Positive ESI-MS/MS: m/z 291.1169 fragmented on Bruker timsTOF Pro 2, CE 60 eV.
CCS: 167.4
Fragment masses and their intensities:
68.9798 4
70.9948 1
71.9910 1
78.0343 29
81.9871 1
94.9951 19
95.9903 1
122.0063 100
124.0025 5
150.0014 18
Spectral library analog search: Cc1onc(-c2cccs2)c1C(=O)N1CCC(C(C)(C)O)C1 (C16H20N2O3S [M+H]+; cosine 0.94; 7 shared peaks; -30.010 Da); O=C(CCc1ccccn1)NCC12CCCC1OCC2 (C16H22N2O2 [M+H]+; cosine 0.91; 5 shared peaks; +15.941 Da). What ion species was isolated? [M+H]+. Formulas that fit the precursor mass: C10H21F3N2S2 (-0.7 ppm), C15H15F5 (+0.8 ppm), C15H18N2O2S (+2.5 ppm), C10H18F4N2OS (+7.0 ppm), C17H19ClO2 (+7.8 ppm); 37 CHNOPSFCl formulas within 10 ppm. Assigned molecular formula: C15H18N2O2S. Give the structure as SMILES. C(=O)(NC1CC(C)(C)C1)c1c(-c2cccs2)noc1C.
